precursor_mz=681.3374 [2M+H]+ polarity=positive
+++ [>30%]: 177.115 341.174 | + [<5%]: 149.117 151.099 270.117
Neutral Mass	340.1648
Formula	C17H20N6O2
Groups	amide; tertiary amine; nitrile; furan
Smiles	Cc1oc(NC(=O)CN2CCn3c(nnc3C3CC3)C2)c(C#N)c1C
Instrument	Bruker timsTOF Pro 2
Collision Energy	60 eV
Ccs	255.3
